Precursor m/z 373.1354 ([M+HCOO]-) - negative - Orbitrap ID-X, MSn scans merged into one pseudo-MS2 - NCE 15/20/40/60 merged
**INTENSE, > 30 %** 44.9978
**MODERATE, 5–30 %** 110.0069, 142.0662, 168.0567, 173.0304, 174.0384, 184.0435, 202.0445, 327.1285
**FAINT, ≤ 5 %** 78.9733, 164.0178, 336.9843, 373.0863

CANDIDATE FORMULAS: C14H18F6N2 (-0.7 ppm), C15H25N2O2PS (-0.7 ppm), C17H20N4OS (+4.3 ppm), C13H26ClFN2O2S (-4.7 ppm); 24 CHNOPSFCl formulas within 5 ppm
FORMULA: C17H20N4OS
FRAGMENTS: 327.1285 C17H19N4OS-; 202.0445 C10H8N3S-; 110.0069 C5H4NS-
SMILES: O=C(CSc1ccc(-c2ccncc2)nn1)NC1CCCCC1
